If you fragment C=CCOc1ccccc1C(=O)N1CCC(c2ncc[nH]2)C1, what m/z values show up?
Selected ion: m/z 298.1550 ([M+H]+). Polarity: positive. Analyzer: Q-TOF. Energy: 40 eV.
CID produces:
# ProductMz;int;Ion
77.040;14;C6H5+
79.055;11;C6H7+
91.055;16;C7H7+
103.055;15;C8H7+
105.034;13;C7H5O+
105.070;100;C8H9+
109.077;18;C6H9N2+
115.055;45;C9H7+
117.070;5;C9H9+
119.061;9;C7H7N2+
121.029;16;C7H5O2+
121.077;16;C7H9N2+
133.029;99;C8H5O2+
133.065;39;C9H9O+
136.087;12;C7H10N3+
138.103;15;C7H12N3+
143.050;9;C10H7O+
149.108;6;
161.060;43;C10H9O2+
164.083;7;C8H10N3O+
CCS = 167.4
